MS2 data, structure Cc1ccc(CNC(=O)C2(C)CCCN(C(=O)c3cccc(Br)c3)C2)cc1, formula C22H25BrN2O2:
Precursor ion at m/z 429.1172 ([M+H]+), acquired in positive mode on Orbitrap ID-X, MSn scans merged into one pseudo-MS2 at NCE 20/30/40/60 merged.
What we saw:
> 30 %: m/z 105.0696, 182.9439
5–30 %: m/z 51.0229, 53.0385, 75.0228, 76.0306, 77.0384, 79.0541, 95.0490, 103.0540, 172.9596, 182.9551, 280.0333, 308.0280, 325.0543, 429.1167
≤ 5 %: m/z 65.0385, 94.0412, 154.9489
